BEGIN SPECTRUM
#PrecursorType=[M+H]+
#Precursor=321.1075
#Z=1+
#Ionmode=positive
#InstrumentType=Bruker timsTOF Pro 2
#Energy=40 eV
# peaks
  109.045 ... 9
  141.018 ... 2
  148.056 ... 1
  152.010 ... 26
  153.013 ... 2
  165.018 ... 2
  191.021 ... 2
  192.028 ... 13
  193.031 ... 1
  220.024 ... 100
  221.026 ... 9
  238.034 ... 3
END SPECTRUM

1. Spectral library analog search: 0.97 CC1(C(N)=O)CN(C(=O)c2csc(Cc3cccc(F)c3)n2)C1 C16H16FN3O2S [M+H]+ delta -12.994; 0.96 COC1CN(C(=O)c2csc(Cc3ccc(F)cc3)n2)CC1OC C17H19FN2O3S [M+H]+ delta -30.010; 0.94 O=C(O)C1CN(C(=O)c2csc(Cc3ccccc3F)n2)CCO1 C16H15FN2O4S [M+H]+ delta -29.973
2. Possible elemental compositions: C16H17FN2O2S (+2.3 ppm), C14H22FO3PS (-2.8 ppm), C15H19ClF2O3 (+3.6 ppm), C8H22ClN4O5P (-4.4 ppm); 71 CHNOPSFCl formulas within 10 ppm
3. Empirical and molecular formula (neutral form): C16H17FN2O2S
4. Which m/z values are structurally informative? 109.045 = fluorobenzyl
5. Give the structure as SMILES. COCC1CCN1C(=O)c1csc(Cc2ccccc2F)n1
